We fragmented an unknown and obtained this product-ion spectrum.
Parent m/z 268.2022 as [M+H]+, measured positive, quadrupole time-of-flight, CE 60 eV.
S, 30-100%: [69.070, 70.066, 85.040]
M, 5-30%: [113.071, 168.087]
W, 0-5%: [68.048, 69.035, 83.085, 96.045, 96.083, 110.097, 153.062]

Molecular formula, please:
C14H25N3O2
2D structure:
CC1(C(=O)NC2CCN(C(N)=O)C2)CCCCCC1
